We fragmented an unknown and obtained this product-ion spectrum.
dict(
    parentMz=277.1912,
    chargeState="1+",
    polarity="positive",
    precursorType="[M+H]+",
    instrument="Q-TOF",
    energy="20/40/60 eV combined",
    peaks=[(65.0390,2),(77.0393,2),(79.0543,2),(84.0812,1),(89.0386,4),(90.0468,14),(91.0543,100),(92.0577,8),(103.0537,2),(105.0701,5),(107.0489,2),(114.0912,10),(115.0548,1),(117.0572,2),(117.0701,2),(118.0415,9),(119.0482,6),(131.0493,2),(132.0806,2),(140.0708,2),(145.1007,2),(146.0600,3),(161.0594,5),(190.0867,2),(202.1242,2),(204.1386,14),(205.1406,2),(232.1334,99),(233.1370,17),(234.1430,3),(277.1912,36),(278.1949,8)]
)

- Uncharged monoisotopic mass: 276.1838
- Identify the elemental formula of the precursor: C16H25N2O2+
- Elemental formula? C16H24N2O2
- In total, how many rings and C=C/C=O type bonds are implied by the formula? 6
- Substructures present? amide; tertiary amine; benzene ring
- Compound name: dimethyl({[4-(6-methyl-1,4-oxazepane-4-carbonyl)phenyl]methyl})amine
- Enter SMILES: C1COCC(C)CN1C(=O)c1ccc(CN(C)C)cc1
